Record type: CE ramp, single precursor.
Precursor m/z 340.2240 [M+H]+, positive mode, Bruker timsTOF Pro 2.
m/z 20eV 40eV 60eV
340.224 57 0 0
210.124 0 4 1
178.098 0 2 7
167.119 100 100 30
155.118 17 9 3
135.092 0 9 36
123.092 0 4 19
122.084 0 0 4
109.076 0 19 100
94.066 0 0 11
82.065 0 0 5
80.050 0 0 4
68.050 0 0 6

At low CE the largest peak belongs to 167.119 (C9H15N2O+); by high CE, 109.076 (C6H9N2+) is largest.
Question: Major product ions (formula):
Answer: 167.119 C9H15N2O+, 155.118 C8H15N2O+, 135.092 C8H11N2+, 123.092 C7H11N2+, 109.076 C6H9N2+, 94.066 C6H8N+
Question: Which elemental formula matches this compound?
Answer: C17H29N3O4
Question: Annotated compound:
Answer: 2-hydroxy-N-{[1-(2-methoxyethyl)-3,5-dimethyl-1H-pyrazol-4-yl]methyl}-2-(oxan-4-yl)propanamide
Question: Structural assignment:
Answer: COCCn1nc(C)c(CNC(=O)C(C)(O)C2CCOCC2)c1C
